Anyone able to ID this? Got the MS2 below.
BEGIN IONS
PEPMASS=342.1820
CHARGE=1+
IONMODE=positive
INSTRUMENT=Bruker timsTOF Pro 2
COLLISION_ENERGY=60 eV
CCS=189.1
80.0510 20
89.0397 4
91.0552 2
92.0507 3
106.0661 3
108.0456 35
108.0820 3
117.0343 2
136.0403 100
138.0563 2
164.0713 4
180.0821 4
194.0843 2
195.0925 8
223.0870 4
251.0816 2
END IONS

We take [M+H]+, so the intact neutral weighs 342.1820 - 1.0073 = 341.1747 Da.
Even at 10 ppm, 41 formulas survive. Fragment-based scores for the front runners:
C12H23N9OS +0.3 ppm, 97%
C19H23N3O3 +2.3 ppm, 99%
C17H28NO4P -2.6 ppm, 97%
C18H28ClNO3 -3.1 ppm, 94%
C12H20FN9O2 +6.8 ppm, 99%
Tied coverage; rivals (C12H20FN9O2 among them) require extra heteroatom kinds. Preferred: C19H23N3O3, +2.3 ppm, RDBE 10.
Consistent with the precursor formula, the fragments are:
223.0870 C14H11N2O+, loss of C5H13NO2
195.0925 C13H11N2+, loss of C6H13NO3
136.0403 C7H6NO2+, loss of C12H18N2O
108.0456 C6H6NO+, loss of C13H18N2O2
80.0510 C5H6N+, loss of C14H18N2O3
Structural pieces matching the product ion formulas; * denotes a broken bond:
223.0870 *c1ccc(C)c(NC(=O)c2ccc(C)nc2*)c1
136.0403 *Oc1nc(C)ccc1C(*)=O
108.0456 *Oc1nc(C)ccc1*
What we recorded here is 2-ethoxy-N-[5-(ethylcarbamoyl)-2-methylphenyl]-6-methylpyridine-3-carboxamide, with formula C19H23N3O3 and SMILES CCNC(=O)c1ccc(C)c(NC(=O)c2ccc(C)nc2OCC)c1.
